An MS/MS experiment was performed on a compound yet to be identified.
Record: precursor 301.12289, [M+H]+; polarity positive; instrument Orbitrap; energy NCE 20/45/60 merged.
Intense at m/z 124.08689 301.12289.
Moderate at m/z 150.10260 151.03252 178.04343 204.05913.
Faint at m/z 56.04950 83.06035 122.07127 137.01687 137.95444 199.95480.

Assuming [M+H]+, what neutral mass results? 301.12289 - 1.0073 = 300.1156 Da.
Mass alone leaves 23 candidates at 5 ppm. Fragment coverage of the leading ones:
C14H16N6S -0.3 ppm, 97%
C8H15F3N6O3 -0.5 ppm, 72%
C13H18ClFN4O +1.0 ppm, 86%
C9H19F2N4O3P -2.2 ppm, 72%
C11H17FN6OS -4.1 ppm, 97%
Coverage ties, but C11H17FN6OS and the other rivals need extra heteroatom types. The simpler C14H16N6S is right (-0.3 ppm; RDBE 10).
Candidate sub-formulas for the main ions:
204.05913 C10H10N3S+, loss of C4H7N3
178.04343 C8H8N3S+, loss of C6H9N3
150.10260 C8H12N3+, loss of C6H5N3S
124.08689 C6H10N3+, loss of C8H7N3S
83.06035 C4H7N2+, loss of C10H10N4S
The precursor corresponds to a C14H16N6S species with structure Cn1ccnc1N1CCN(c2nc3cnccc3s2)CC1.
